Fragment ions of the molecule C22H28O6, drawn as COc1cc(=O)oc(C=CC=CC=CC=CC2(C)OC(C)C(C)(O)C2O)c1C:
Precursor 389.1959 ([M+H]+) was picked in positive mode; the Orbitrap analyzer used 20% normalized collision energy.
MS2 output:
89.0594 <12>;
125.0230 <6>;
139.0388 <23>;
147.0804 <14>;
151.0751 <9>;
167.0703 <9>;
179.0702 <6>;
191.0698 <7>;
205.0857 <7>;
221.0810 <21>;
243.1016 <6>;
271.1327 <9>;
273.1487 <9>;
283.1330 <39>;
301.1436 <88>;
389.1960 <100>
